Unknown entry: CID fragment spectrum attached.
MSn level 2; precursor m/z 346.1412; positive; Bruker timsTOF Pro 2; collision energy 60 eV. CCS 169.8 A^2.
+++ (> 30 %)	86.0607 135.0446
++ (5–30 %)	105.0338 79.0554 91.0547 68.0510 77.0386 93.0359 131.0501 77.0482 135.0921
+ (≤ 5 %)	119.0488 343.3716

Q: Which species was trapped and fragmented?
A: [M+H]+
Q: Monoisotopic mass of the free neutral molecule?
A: 345.1325
Q: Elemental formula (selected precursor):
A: C17H20N3O5+
Q: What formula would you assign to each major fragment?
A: 135.0446 C8H7O2+; 105.0338 C7H5O+; 86.0607 C4H8NO+
Q: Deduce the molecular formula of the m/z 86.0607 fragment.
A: C4H8NO+
Q: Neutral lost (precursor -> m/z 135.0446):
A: C9H13N3O3
Q: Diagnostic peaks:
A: 91.0547 = benzyl/tropylium; 77.0386 = phenyl
Q: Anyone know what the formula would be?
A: C17H19N3O5
Q: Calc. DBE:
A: 10
Q: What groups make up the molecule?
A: amide; alcohol; benzene ring; pyrrolidine
Q: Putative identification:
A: 3-(1,3-dioxaindan-4-yl)-1-[(2R,4R)-4-hydroxy-2-(3-methyl-1,2,4-oxadiazol-5-yl)pyrrolidin-1-yl]propan-1-one
Q: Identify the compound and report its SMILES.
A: Cc1noc(C2CC(O)CN2C(=O)CCc2cccc3c2OCO3)n1
